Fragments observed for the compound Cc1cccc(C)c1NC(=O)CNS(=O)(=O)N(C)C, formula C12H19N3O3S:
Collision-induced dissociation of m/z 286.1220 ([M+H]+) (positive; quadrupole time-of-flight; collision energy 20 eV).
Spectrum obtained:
(120.081,0.05) C8H10N+;
(122.097,0.03) C8H12N+;
(132.082,0.05) C9H10N+;
(148.076,0.02) C9H10NO+;
(149.108,0.03) C9H13N2+;
(162.079,0.04) C9H10N2O+;
(177.103,0.14) C10H13N2O+;
(241.065,1.00) C10H13N2O3S+
CCS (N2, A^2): 163.5
